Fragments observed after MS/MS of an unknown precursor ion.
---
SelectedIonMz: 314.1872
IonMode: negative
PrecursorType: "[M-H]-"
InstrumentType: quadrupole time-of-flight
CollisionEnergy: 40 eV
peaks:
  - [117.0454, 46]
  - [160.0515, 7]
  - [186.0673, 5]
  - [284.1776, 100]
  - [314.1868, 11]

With [M-H]- as the ion type, we get M = 314.1872 + 1.0073 = 315.1945.
Candidate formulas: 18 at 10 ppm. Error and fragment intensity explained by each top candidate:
C18H25N3O2 -0.6 ppm, 100%
C10H27ClFN7O -1.5 ppm, 71%
C11H22FN9O +4.3 ppm, 92%
C16H30NO3P -5.9 ppm, 100%
C17H30ClNO2 -6.4 ppm, 71%
Tie-break: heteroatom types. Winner C18H25N3O2 (-0.6 ppm, RDBE 8); runner-up C16H30NO3P needs more element kinds.
Observed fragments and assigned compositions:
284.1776 C17H22N3O-, loss of formaldehyde (CH2O)
186.0673 C10H8N3O-, loss of C8H16O
160.0515 C8H6N3O-, loss of C10H18O
117.0454 C7H5N2-, loss of C11H19NO2
Interpreted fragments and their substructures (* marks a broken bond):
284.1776 *c1nc2c(C(=O)NC(C)CC3CCCCC3)cccc2[nH]1
186.0673 *c1nc2c(C(=O)NC(*)C)cccc2[nH]1
160.0515 *NC(=O)c1cccc2[nH]c(*)nc12
117.0454 *c1nc2c(*)cccc2[nH]1
In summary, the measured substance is CC(CC1CCCCC1)NC(=O)c1cccc2[nH]c(CO)nc12, of composition C18H25N3O2.
